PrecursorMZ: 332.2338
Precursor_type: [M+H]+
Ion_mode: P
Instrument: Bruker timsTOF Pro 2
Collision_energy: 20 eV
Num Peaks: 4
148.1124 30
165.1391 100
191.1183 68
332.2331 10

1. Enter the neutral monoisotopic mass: 331.2260
2. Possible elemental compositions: C12H29N9S (-0.4 ppm), C19H29N3O2 (+1.6 ppm), C16H30FN3O3 (-1.8 ppm), C17H34NO3P (-3.3 ppm), C18H34ClNO2 (-3.9 ppm); 13 CHNOPSFCl formulas within 10 ppm
3. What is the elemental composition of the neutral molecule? C19H29N3O2
4. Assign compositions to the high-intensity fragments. 191.1183 C11H15N2O+; 165.1391 C10H17N2+; 148.1124 C10H14N+
5. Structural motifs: urea; pyridine
6. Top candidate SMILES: CC(C)CC(NC(=O)NC1CCOC(C2CC2)C1)c1ccccn1
